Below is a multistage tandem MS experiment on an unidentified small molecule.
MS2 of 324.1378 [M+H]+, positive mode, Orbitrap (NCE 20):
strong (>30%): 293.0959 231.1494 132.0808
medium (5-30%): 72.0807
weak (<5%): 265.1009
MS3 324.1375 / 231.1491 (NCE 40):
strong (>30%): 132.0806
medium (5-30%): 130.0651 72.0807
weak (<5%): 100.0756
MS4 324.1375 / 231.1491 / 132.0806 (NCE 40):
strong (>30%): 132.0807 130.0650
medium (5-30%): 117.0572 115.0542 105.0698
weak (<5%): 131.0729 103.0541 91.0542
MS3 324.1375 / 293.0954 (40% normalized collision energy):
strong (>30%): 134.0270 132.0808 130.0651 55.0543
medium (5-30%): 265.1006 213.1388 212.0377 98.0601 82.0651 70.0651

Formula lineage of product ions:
C15H22N3O3S+, minus CH3NO2S gives C14H19N2O+, minus C5H9NO gives C9H10N+
C15H22N3O3S+, minus CH5N gives C14H17N2O3S+
1. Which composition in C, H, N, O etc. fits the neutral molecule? C15H21N3O3S
2. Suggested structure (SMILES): CNS(=O)(=O)N1Cc2ccccc2CC1C(=O)N1CCCC1
